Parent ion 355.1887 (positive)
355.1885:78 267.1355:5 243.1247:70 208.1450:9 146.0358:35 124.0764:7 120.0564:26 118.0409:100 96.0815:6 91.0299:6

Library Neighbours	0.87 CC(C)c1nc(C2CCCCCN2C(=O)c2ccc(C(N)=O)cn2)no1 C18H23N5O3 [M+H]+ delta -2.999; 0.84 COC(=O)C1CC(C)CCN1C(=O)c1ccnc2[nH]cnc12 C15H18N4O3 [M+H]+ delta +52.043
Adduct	[M+H]+
Neutral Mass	354.1804
Candidate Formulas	C16H31ClO6 (+1.4 ppm), C18H22N6O2 (+2.8 ppm), C10H26N8O4S (+4.7 ppm), C16H32FO3PS (+5.8 ppm); 51 CHNOPSFCl formulas within 10 ppm
Formula	C18H22N6O2
Fragments	243.1247 C13H15N4O+, 146.0358 C7H4N3O+, 118.0409 C6H4N3+
Groups	amide, imidazole
Smiles	CC(C)c1nc(C2CCCCCN2C(=O)c2nccn3ccnc23)no1
Instrument	Bruker timsTOF Pro 2
Collision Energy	stepped 20/40/60 eV
Ccs	186.2
